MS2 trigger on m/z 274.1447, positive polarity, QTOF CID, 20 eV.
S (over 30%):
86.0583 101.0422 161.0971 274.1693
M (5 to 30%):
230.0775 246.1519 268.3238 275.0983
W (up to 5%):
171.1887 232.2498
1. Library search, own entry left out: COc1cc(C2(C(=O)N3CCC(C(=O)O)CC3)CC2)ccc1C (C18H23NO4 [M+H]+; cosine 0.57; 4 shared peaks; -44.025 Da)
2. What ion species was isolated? [M+H-H2O]+
3. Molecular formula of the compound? C16H21NO4
4. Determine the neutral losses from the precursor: CO (carbon monoxide) to 246.1519
5. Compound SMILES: Cc1ccc(CCCC(=O)N2CCOCC2C(=O)O)cc1
6. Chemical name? 4-[4-(4-methylphenyl)butanoyl]morpholine-3-carboxylic acid
